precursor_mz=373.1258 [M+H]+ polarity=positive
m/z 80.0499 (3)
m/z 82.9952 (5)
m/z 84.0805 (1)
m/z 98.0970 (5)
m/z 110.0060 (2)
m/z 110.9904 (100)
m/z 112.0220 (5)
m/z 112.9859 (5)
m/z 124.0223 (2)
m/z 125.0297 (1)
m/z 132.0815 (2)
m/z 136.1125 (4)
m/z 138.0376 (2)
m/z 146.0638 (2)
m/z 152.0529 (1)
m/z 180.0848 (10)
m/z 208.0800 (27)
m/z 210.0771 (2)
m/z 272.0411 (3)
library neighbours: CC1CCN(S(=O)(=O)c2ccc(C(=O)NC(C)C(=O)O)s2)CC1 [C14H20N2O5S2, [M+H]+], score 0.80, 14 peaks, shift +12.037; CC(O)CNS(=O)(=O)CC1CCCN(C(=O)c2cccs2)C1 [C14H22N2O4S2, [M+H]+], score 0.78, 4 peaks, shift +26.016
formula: C16H24N2O4S2
groups: amide; sulfonamide; piperidine; thiophene
smiles: CC1CCN(S(=O)(=O)c2ccc(C(=O)NCC3(C)COC3)s2)CC1
instrument: Bruker timsTOF Pro 2
collision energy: 60 eV
ccs: 193.2
